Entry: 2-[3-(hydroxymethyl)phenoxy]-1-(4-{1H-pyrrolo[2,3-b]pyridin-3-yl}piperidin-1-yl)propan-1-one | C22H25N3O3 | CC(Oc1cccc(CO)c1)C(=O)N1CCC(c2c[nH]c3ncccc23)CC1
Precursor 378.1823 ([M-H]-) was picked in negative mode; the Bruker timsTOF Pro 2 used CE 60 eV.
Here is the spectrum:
123.0449; I=4 = C7H7O2-
143.0614; I=100 = C9H7N2-
157.0777; I=3 = C10H9N2-
164.1196; I=8
198.1038; I=7 = C12H12N3-
200.1195; I=5 = C12H14N3-
254.1305; I=3 = C15H16N3O-
CCS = 201.6
